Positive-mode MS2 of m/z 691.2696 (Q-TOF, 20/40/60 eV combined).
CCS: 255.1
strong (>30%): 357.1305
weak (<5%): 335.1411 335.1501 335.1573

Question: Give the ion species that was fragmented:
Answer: [2M+Na]+
Question: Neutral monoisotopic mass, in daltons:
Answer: 334.1405
Question: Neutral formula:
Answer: C17H17F3N4
Question: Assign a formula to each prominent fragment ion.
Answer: 357.1305 C17H17F3N4Na+
